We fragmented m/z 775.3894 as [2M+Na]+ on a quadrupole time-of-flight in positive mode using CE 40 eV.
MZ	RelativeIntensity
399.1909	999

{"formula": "C20H28N2O5"}
